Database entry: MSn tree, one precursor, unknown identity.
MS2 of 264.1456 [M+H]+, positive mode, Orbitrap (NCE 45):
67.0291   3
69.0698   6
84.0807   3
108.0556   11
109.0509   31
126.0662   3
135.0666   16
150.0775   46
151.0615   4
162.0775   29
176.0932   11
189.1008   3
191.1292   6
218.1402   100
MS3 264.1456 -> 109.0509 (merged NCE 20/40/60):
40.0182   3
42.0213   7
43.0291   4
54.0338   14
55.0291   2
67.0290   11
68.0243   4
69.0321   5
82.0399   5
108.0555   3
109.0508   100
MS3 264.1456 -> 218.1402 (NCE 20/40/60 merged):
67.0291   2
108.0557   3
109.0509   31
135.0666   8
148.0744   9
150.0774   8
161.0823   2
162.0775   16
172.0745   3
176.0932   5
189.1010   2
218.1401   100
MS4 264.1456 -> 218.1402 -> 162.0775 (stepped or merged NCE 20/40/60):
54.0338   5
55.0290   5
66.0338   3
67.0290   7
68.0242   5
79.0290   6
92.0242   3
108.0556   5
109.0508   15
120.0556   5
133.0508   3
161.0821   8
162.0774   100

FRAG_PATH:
C12H18N5O2+ -(CH2O2)-> C11H16N5+ -(C4H8)-> C7H8N5+
FORMULA	C12H17N5O2
SMILES	CCCCC(Nc1cc(C)nc2ncnn12)C(=O)O
